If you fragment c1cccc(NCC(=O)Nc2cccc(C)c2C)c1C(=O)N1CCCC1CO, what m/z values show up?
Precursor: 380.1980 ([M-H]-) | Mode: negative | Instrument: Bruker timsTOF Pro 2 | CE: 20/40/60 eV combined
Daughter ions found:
mzs = { 77.040, 102.035, 104.051, 120.082, 131.038, 132.046, 158.025, 229.098, 279.115, 380.198 };
intensities = { 3, 4, 3, 28, 6, 52, 4, 2, 13, 100 };
CCS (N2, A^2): 197.4
